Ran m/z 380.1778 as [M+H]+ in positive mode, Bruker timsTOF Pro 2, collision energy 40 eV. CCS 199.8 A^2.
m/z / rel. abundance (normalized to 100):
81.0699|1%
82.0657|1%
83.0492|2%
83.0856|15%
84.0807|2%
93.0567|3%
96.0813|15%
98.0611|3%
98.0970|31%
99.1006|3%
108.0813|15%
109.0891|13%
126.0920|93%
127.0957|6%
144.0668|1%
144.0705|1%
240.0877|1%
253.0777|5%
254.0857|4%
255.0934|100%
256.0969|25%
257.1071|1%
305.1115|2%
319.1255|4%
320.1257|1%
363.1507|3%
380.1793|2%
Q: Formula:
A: C22H22FN3O2
Q: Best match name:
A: rac-(2R,4R)-N-[5-(4-fluorophenoxy)isoquinolin-8-yl]-2-methylpiperidine-4-carboxamide
Q: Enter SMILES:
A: CC1CC(C(=O)Nc2ccc(Oc3ccc(F)cc3)c3ccncc23)CCN1
